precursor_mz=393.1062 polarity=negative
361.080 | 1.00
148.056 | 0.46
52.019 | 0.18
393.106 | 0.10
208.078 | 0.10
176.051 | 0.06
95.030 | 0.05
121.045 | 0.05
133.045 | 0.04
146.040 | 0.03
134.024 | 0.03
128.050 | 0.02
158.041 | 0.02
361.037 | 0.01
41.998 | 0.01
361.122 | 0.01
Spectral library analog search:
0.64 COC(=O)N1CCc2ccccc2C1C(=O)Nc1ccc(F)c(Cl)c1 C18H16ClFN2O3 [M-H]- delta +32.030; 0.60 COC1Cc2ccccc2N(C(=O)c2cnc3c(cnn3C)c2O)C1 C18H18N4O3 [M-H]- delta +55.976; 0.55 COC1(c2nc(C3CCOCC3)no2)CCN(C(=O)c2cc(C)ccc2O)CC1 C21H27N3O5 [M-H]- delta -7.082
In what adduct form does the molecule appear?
[M-H]-
What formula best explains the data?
C19H17F3N2O4
Elucidated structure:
c1cc(F)cc2c1CCN(C(=O)OC)C2C(=O)Nc1cccc(OC(F)F)c1
MS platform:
Orbitrap ID-X
CE:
NCE 15/20/30/60 merged
